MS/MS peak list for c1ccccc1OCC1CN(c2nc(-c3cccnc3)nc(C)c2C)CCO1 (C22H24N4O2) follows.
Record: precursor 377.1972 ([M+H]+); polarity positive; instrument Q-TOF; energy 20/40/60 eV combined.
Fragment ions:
strong (>30%): 227.1297 [C13H15N4+] 377.1980 [C22H25N4O2+]
medium (5-30%): 105.0450 [C6H5N2+] 213.1141 [C12H13N4+] 225.1139 [C13H13N4+] 239.1297 [C14H15N4+] 241.1451 [C14H17N4+] 283.1556 [C16H19N4O+]
Ion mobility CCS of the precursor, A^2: 186.8
